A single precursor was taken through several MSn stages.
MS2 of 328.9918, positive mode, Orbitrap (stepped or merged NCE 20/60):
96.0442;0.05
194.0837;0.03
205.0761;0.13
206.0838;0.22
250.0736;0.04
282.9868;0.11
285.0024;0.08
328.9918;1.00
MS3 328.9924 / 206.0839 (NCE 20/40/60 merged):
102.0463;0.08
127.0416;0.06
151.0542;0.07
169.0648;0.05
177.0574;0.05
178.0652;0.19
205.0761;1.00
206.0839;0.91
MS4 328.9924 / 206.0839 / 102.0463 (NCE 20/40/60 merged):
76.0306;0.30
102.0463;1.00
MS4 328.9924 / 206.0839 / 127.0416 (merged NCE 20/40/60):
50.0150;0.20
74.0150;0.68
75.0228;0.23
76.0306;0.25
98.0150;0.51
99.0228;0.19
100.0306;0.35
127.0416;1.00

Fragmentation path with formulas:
C15H10BrN2O2+, minus CBrO2 gives C14H10N2+, minus C5H5N gives C9H5N+
{"adduct": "[M+H]+", "formula": "C15H9BrN2O2", "smiles": "c12cc(Br)ccc1nc(-c1ccccn1)cc2C(=O)O"}
